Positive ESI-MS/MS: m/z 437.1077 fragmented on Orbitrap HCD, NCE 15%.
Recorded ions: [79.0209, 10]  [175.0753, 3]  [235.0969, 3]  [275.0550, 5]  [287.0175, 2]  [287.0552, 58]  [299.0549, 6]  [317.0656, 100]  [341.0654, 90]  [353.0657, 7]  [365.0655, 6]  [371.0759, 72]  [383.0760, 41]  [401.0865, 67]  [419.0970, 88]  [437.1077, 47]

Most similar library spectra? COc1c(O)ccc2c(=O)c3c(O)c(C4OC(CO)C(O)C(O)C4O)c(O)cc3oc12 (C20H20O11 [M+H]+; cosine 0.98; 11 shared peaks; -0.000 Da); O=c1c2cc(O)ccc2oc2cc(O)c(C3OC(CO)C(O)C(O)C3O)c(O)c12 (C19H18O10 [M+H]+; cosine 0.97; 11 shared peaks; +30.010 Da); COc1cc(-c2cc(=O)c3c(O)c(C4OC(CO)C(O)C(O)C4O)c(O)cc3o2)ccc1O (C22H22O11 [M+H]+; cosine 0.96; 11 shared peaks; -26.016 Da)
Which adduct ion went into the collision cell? [M+H]+
Formula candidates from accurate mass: C19H22Cl2N6S (+0.1 ppm), C20H20O11 (-0.3 ppm), C24H21ClN2O2S (-1.8 ppm); 149 CHNOPSFCl formulas within 5 ppm
Molecular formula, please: C20H20O11
Give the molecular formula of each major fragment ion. 419.0970 C20H19O10+, 401.0865 C20H17O9+, 383.0760 C20H15O8+, 371.0759 C19H15O8+, 353.0657 C19H13O7+, 341.0654 C18H13O7+, 317.0656 C16H13O7+, 287.0552 C15H11O6+
Which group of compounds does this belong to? Benzopyrans
What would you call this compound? 7-O-Methylmangiferin
2D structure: COc1cc2c(=O)c3c(O)c(C4OC(CO)C(O)C(O)C4O)c(O)cc3oc2cc1O
